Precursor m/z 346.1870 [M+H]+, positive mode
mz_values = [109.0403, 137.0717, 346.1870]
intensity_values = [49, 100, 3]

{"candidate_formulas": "C13H28FNO8 (-0.5 ppm), C17H23N5O3 (-1.1 ppm), C14H26F3NO5 (+9.9 ppm); 38 CHNOPSFCl formulas within 10 ppm", "formula": "C17H23N5O3", "smiles": "C1CC2(c3nnc(COC)o3)C1CCN2C(=O)c1cnn(CC)c1C", "instrument": "Bruker timsTOF Pro 2", "collision_energy": "20/40/60 eV combined", "ccs": "244.8"}
